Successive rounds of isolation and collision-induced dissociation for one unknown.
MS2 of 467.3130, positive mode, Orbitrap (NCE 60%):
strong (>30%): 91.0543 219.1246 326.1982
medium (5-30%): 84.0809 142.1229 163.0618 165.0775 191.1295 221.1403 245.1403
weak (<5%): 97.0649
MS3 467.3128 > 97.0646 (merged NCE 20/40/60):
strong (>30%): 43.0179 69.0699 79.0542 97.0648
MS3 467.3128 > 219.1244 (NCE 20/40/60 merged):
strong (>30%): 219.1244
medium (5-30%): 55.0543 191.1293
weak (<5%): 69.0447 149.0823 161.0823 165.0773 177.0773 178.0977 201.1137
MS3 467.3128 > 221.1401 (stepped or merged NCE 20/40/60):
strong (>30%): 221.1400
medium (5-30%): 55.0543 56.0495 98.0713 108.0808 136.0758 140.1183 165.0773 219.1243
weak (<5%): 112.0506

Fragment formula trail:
C26H39N6O2+ -(C20H30N6O)-> C6H9O+
C26H39N6O2+ -(C15H24N2O)-> C11H15N4O+
C26H39N6O2+ -(C15H22N2O)-> C11H17N4O+
Which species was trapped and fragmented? [M+H]+
Deduce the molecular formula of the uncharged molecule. C26H38N6O2
Annotation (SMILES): CC(C)CNc1nc(N2CCN(CC3CCCOC3)CC2)ncc1C(=O)NCc1ccccc1
